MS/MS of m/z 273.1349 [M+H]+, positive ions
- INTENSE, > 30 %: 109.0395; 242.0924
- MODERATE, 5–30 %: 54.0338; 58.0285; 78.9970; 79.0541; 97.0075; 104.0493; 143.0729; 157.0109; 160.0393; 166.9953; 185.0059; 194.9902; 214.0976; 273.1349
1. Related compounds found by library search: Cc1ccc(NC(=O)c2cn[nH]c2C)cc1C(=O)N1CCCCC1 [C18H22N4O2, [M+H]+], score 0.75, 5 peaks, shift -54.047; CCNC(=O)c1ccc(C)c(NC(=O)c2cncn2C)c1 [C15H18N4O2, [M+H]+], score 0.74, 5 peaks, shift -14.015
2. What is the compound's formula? C14H16N4O2
3. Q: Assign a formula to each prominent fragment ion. 242.0924 C13H12N3O2+; 214.0976 C12H12N3O+; 160.0393 C9H6NO2+; 109.0395 C5H5N2O+; 104.0493 C7H6N+; 97.0075 C8H+; 58.0285 C2H4NO+
4. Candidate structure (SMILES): n1(C)nccc1C(=O)Nc1cc(C(=O)NC)ccc1C
5. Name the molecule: 1-methyl-N-[2-methyl-5-(methylcarbamoyl)phenyl]-1H-pyrazole-5-carboxamide
6. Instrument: Orbitrap ID-X, MSn scans merged into one pseudo-MS2
7. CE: NCE 15/20/40/60 merged
